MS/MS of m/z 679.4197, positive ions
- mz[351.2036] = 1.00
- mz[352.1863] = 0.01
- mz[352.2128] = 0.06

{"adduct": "[2M+Na]+", "formula": "C20H28N2O2", "rdbe": "8", "instrument": "Bruker timsTOF Pro 2", "collision_energy": "stepped 20/40/60 eV", "ccs": "269.3"}
